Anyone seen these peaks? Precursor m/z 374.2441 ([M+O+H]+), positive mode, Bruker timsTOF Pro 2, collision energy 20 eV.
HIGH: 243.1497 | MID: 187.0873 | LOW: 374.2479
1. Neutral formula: C21H31N3O2
2. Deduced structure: COc1cccc(-c2nn(C(C)(C)C)cc2CN2CC(C)C(CO)C2)c1
3. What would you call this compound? [(3S,4S)-1-{[1-tert-butyl-3-(3-methoxyphenyl)-1H-pyrazol-4-yl]methyl}-4-methylpyrrolidin-3-yl]methanol
